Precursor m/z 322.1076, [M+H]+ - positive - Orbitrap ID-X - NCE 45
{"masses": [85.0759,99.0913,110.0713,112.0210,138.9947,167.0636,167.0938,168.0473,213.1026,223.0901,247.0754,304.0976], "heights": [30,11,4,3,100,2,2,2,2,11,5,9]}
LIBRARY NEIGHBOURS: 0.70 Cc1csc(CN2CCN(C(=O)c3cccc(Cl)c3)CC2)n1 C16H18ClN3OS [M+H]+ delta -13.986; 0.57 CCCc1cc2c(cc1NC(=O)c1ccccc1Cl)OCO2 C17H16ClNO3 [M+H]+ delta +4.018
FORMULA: C14H16ClN5O2
FRAGMENTS: 304.0976 C14H15ClN5O+
NEUTRAL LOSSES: H2O (water) to 304.0976
SMILES: COc1nc(CNC(=O)c2ccccc2Cl)nc(N(C)C)n1
